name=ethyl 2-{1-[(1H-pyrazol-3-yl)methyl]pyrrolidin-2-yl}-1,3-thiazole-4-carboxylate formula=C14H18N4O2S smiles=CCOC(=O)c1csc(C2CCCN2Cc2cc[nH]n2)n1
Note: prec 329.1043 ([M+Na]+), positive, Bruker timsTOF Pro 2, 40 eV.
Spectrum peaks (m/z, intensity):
70.065 (33, C4H8N+), 81.045 (47, C4H5N2+), 109.074 (5), 146.064 (4), 150.104 (100, C8H12N3+), 172.086 (10), 215.020 (7), 220.021 (5), 221.034 (7), 249.067 (10, C10H14N2NaO2S+)
